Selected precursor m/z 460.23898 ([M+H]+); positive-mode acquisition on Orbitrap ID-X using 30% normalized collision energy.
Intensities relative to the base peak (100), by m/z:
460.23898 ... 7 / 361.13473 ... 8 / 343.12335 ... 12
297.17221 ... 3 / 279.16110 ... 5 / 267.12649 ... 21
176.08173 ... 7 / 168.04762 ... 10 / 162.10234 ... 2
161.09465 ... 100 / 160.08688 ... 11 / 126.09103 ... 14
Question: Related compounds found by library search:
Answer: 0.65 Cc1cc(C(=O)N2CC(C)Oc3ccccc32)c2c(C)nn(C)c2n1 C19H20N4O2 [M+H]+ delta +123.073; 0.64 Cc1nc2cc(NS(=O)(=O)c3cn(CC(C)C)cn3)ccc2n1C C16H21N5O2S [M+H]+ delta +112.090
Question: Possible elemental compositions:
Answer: C20H40ClFNO5P (+0.1 ppm), C21H38N3O4PS (-0.8 ppm), C23H33N5O3S (+2.8 ppm); 65 CHNOPSFCl formulas within 5 ppm
Question: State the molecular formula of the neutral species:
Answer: C23H33N5O3S
Question: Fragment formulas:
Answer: 343.12335 C17H19N4O2S+, 267.12649 C12H19N4OS+, 161.09465 C9H11N3+, 160.08688 C9H10N3+, 126.09103 C7H12NO+
Question: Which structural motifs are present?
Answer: amide, sulfonamide, pyridine, piperidine, piperazine
Question: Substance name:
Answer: 1-(PYRIDIN-2-YL)-4-{[1,2,5-TRIMETHYL-4-(4-METHYLPIPERIDINE-1-CARBONYL)-1H-PYRROL-3-YL]SULFONYL}PIPERAZINE
Question: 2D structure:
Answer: Cc1c(C(=O)N2CCC(C)CC2)c(S(=O)(=O)N2CCN(c3ccccn3)CC2)c(C)n1C
